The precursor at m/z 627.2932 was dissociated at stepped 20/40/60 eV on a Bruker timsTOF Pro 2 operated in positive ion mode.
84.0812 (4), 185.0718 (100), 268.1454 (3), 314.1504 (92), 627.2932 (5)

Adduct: [2M+H]+
Neutral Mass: 313.1426
Formula: C17H19N3O3
Fragments: 314.1504 C17H20N3O3+; 185.0718 C11H9N2O+; 84.0812 C5H10N+
Name: 2-methyl-1-[3-methyl-4-(1H-pyrazol-1-yl)benzoyl]pyrrolidine-2-carboxylic acid
Smiles: Cc1cc(C(=O)N2CCCC2(C)C(=O)O)ccc1-n1cccn1
